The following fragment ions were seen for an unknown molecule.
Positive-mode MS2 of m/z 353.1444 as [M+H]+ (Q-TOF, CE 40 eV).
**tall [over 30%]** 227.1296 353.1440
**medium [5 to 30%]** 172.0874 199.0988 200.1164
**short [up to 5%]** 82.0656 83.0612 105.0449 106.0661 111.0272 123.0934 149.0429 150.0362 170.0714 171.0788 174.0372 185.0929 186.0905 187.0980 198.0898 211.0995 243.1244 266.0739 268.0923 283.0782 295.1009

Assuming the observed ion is [M+H]+, M is 353.1444 - 1.0073 = 352.1371 Da.
Elemental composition C19H20N4OS (+3.8 ppm, RDBE 12), picked from 77 formulas within 10 ppm.
Here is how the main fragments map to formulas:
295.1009 C16H15N4S+, loss of C3H6O
227.1296 C13H15N4+, loss of C6H6OS
199.0988 C11H11N4+, loss of C8H10OS
172.0874 C10H10N3+, loss of C9H11NOS
170.0714 C10H8N3+, loss of C9H13NOS
Which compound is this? 2-methyl-4-[6-methyl-2-(pyridin-4-yl)pyrimidin-4-yl]-6-(thiophen-3-yl)morpholine, C19H20N4OS, SMILES Cc1cc(N2CC(C)OC(c3ccsc3)C2)nc(-c2ccncc2)n1.
